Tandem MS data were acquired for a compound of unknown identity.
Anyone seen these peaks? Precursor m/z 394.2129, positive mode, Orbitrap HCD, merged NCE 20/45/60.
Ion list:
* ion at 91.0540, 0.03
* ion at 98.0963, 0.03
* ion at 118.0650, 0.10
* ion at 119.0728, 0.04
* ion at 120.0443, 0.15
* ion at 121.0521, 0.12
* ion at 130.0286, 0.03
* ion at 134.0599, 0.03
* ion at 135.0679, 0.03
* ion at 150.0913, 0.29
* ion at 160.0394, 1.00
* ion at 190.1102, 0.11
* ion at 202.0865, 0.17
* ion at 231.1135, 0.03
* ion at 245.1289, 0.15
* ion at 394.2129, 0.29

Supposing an [M+H]+ ion, M works out to 394.2129 - 1.0073 = 393.2056 Da.
A 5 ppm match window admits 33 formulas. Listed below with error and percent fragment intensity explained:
C16H27N9OS -0.8 ppm, 100%
C23H27N3O3 +1.0 ppm, 100%
C20H28FN3O4 -1.9 ppm, 100%
C18H28ClN7O +3.1 ppm, 100%
Candidate C23H27N3O3 preferred (+1.0 ppm, RDBE 12); candidates such as C16H27N9OS achieve the same coverage only with more heteroatom kinds.
Fragments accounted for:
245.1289 C14H17N2O2+, loss of C9H11NO
202.0865 C12H12NO2+, loss of C11H16N2O
190.1102 C11H14N2O+, loss of C12H14NO2
160.0394 C9H6NO2+, loss of C14H22N2O
150.0913 C9H12NO+, loss of C14H16N2O2
121.0521 C7H7NO+, loss of C16H21N2O2
120.0443 C7H6NO+, loss of C16H22N2O2
Fragment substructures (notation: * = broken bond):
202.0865 *CCCCN1C(=O)c2ccccc2C1=O
190.1102 *N1CCN(c2ccccc2OC)CC1
160.0394 *CN1C(=O)c2ccccc2C1=O
121.0521 *N(*)c1ccccc1OC
Output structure COc1ccccc1N1CCN(CCCCN2C(=O)c3ccccc3C2=O)CC1, formula C23H27N3O3.
